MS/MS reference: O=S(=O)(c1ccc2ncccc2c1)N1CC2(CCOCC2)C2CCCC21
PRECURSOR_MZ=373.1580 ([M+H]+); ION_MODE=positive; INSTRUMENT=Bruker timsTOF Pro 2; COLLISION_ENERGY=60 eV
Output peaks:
77.039   3 (C6H5+), 91.055   2 (C7H7+), 102.047   6 (C8H6+), 103.055   4 (C8H7+), 117.058   7 (C8H7N+), 118.065   6 (C8H8N+), 128.050   7 (C9H6N+), 129.058   100 (C9H7N+)
130.065   32 (C9H8N+), 146.060   32, 180.139   8 (C11H18NO+)
Ion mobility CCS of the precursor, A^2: 192.8
